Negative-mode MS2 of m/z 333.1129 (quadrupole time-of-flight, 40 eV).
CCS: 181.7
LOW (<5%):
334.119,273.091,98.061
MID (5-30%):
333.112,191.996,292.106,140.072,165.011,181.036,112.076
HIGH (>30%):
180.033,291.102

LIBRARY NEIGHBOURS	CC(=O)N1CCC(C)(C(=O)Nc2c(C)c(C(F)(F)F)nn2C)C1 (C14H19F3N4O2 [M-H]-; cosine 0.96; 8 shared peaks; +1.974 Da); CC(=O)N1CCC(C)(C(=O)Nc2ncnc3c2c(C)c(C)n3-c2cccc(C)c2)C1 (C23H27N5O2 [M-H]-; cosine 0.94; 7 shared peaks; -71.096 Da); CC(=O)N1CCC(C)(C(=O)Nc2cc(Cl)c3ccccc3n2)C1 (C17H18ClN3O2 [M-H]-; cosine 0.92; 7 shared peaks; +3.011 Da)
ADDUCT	[M-H]-
FORMULA	C16H19ClN4O2
FRAGMENTS	291.102 C14H16ClN4O-, 191.996 C8H3ClN3O-, 180.033 C8H7ClN3-
GROUPS	amide; benzene ring; pyrrolidine; imidazole; aryl chloride
SMILES	CC(=O)N1CCC(C)(C(=O)Nc2nc3cccc(Cl)c3n2C)C1
